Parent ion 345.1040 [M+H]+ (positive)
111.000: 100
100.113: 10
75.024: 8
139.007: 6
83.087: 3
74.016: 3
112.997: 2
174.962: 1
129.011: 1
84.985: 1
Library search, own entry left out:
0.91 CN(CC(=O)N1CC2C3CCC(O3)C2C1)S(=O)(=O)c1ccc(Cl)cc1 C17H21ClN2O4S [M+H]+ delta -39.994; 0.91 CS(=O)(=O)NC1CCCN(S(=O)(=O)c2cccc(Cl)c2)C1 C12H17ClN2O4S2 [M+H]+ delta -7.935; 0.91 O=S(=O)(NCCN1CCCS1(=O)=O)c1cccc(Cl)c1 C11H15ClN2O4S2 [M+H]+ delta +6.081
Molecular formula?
C15H21ClN2O3S
State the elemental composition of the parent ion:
C15H22ClN2O3S+
Report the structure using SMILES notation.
CC(NS(=O)(=O)c1ccc(Cl)cc1)C(=O)NC1(C(C)C)CC1
Name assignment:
(2S)-2-(4-chlorobenzenesulfonamido)-N-[1-(propan-2-yl)cyclopropyl]propanamide
Which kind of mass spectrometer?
Bruker timsTOF Pro 2
Collision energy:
60 eV
Collision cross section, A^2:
179.9
